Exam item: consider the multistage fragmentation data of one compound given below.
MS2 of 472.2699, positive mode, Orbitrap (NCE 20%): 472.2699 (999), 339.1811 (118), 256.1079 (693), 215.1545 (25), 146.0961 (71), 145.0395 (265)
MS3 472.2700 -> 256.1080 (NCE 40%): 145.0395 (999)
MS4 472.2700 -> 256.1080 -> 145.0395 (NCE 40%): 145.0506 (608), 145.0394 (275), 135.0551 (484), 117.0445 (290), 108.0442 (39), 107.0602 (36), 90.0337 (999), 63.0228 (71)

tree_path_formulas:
C28H34N5O2+ -(C14H20N2)-> C14H14N3O2+ -(C6H9NO)-> C8H5N2O+
adduct: [M+H]+
formula: C28H33N5O2
smiles: CC1Cc2ccccc2N1C1CCN(C(=O)C2CCCN(C(=O)c3ccc4[nH]ncc4c3)C2)CC1
